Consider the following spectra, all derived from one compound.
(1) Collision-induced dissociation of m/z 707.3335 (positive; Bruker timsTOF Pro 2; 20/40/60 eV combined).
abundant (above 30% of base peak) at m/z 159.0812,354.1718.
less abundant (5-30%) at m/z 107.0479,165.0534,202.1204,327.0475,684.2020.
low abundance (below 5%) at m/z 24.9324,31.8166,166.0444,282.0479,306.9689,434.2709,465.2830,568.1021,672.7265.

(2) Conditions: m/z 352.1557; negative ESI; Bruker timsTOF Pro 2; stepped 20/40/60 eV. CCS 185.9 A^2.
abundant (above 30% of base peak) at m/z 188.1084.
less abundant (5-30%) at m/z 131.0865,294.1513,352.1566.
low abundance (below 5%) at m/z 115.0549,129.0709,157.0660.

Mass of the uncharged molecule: 353.1631 from 707.3335 as [2M+H]+; 353.1630 from 352.1557 as [M-H]-.
FORMULA: C21H23NO4
FRAGMENTS: from the [M-H]- precursor, 294.1513 C19H20NO2-, 188.1084 C12H14NO-, 131.0865 C10H11-
SMILES: Cc1ccccc1C1CC1C(=O)N(C)Cc1ccc(OCC(=O)O)cc1
